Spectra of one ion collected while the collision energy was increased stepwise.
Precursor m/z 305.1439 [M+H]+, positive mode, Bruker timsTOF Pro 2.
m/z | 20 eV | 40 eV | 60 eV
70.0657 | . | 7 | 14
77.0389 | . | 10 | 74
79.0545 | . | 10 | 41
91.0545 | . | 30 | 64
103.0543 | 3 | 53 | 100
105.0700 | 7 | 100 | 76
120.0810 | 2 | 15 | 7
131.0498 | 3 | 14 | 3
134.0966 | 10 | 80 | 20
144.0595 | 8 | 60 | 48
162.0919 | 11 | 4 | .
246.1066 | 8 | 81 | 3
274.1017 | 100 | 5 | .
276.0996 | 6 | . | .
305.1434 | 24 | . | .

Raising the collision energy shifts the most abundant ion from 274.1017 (C14H16N3OS+) to 103.0543 (C8H7+).
{"formula": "C15H20N4OS", "name": "2-[(5-ethyl-4-methyl-4H-1,2,4-triazol-3-yl)sulfanyl]-N-methyl-3-phenylpropanamide", "smiles": "CCc1nnc(SC(Cc2ccccc2)C(=O)NC)n1C"}
